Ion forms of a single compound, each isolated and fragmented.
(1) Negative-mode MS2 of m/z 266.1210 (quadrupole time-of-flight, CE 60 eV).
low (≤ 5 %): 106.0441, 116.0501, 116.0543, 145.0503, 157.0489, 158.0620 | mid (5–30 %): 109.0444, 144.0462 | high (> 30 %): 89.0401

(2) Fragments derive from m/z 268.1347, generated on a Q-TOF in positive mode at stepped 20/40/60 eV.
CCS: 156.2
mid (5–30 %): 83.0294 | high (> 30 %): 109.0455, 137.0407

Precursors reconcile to 267.1283 from 266.1210 as [M-H]-, 267.1274 from 268.1347 as [M+H]+.
{"formula": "C14H18FNO3", "fragments": "from the [M+H]+ precursor, 137.0407 C8H6FO+; 109.0455 C7H6F+", "smiles": "CCC(C)N(CC(=O)O)C(=O)c1ccc(C)cc1F"}
